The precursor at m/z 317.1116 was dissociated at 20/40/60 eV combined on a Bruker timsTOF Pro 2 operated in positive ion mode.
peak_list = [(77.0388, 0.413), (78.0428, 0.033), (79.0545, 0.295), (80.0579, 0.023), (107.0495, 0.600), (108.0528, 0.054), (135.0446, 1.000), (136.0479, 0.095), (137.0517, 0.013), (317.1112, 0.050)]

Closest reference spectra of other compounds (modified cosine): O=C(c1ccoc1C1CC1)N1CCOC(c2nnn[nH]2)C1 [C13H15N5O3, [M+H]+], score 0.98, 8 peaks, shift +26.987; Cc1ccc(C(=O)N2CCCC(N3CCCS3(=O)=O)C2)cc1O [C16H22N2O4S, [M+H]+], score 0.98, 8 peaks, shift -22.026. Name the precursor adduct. [M+H]+. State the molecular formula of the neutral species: C14H15F3N2O3. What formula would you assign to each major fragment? 135.0446 C8H7O2+, 107.0495 C7H7O+, 79.0545 C6H7+, 77.0388 C6H5+. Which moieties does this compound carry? amide; pyrrolidine; furan; trifluoromethyl. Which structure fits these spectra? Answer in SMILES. NC(=O)C1CN(C(=O)c2ccoc2C2CC2)CC1C(F)(F)F.
